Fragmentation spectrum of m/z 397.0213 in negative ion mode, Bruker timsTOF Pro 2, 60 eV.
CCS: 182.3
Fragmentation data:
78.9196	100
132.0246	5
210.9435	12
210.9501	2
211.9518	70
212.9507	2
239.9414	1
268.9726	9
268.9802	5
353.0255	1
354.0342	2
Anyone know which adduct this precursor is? [M-H]-
Empirical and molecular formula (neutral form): C16H16BrFN2O4
Proposed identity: 2-[1-(6-bromo-4-fluoro-1H-indol-2-yl)-N-(oxan-4-yl)formamido]acetic acid
Putative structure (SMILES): c12cc(C(=O)N(CC(=O)O)C3CCOCC3)[nH]c1cc(Br)cc2F
